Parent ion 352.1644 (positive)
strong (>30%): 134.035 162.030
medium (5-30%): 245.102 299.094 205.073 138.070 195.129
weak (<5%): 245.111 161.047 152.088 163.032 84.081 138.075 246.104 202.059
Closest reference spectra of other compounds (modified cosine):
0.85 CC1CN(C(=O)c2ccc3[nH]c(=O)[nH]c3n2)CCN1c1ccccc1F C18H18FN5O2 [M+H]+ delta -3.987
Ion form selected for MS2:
[M+Na]+
Neutral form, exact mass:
329.1739
Formulas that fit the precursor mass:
C15H30ClF2NS (-1.1 ppm), C11H23N9OS (+1.7 ppm), C18H23N3O3 (+3.8 ppm); 35 CHNOPSFCl formulas within 10 ppm
Best-fit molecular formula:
C18H23N3O3
Predicted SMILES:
Cc1nn(C)c(C)c1C(=O)NC(C)c1ccc2c(c1)OCCCO2
MS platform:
Bruker timsTOF Pro 2
Collision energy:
40 eV
Collision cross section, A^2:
190.6
